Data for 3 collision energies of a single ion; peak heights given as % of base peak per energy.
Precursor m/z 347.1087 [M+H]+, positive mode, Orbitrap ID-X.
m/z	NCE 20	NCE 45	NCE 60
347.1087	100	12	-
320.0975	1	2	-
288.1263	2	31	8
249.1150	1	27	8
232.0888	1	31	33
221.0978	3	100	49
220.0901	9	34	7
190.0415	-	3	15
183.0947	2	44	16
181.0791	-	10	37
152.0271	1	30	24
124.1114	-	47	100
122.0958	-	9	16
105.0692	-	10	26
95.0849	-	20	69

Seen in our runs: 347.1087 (C17H20ClN4S+) tops the low-energy scan, 124.1114 (C8H14N+) tops the high-energy scan.
Formula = C17H19ClN4S
Smiles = C1CC(C)CCC12C(Nc1cccc(Cl)c1)=NC(=S)N2CC#N
Name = {4-[(3-chlorophenyl)imino]-8-methyl-2-thioxo-1,3-diazaspiro[4.5]dec-1-yl}acetonitrile
